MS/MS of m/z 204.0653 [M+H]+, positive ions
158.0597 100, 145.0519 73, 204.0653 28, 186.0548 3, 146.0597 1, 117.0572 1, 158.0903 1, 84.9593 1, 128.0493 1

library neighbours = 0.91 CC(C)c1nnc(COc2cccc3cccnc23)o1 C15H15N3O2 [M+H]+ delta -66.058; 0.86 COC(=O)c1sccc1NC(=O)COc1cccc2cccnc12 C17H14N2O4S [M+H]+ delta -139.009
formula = C11H9NO3
fragments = 186.0548 C11H8NO2+; 158.0597 C10H8NO+; 145.0519 C9H7NO+
smiles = O=C(O)COc1cccc2cccnc12
instrument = Orbitrap ID-X
collision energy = NCE 30%
